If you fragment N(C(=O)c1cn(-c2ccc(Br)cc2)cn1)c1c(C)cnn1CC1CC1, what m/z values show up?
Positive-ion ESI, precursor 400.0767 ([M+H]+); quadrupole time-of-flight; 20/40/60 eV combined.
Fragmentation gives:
115.0418|2% 129.0580|3% 142.0529|11% [C9H6N2+] 170.0478|9% [C8H4N5+] 178.0975|3% [C9H12N3O+] 181.9604|4% 193.9604|8% 222.9869|5% [C9H8BrN2+] 234.9870|8% 248.9662|100% [C10H6BrN2O+] 266.9771|9% 328.0200|20% [C14H11BrN5+] 346.0303|27% [C14H13BrN5O+] 400.0773|40% [C18H19BrN5O+]
